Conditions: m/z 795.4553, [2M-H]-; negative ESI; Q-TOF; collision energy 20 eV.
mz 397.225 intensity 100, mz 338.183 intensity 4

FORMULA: C22H30N4O3
PRECURSOR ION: C44H59N8O6-
